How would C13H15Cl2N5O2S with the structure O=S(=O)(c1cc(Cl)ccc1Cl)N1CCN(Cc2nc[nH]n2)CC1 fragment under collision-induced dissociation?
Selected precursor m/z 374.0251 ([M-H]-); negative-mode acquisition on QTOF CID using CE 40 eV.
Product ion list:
major: [292.994 [C10H11Cl2N2O2S-]]
moderate: [144.962 [C6H3Cl2-], 223.937 [C6H4Cl2NO2S-], 292.984, 294.015]
Ion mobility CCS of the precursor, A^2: 170.0
